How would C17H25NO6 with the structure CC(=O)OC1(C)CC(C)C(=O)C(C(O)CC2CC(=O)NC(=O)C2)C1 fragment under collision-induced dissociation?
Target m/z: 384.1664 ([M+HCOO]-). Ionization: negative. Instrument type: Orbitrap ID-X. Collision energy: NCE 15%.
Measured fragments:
(44.998) 28
(154.051) 100
(278.137) 15
